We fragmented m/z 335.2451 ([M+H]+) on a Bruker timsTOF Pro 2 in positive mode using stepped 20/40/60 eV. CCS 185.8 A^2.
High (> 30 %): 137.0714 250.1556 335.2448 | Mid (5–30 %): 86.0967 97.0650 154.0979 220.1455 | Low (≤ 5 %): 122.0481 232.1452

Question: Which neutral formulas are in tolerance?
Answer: C11H30N10S (+0.8 ppm), C18H30N4O2 (+2.8 ppm), C15H34N4O2S (-7.3 ppm); 12 CHNOPSFCl formulas within 10 ppm
Question: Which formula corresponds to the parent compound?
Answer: C18H30N4O2
Question: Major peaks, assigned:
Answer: 250.1556 C13H20N3O2+, 220.1455 C12H18N3O+, 154.0979 C7H12N3O+, 137.0714 C7H9N2O+, 122.0481 C6H6N2O+, 97.0650 C6H9O+, 86.0967 C5H12N+
Question: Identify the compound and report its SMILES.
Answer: CC(C)c1cc(C(=O)NCC2(N3CCCCC3)CCOCC2)n[nH]1
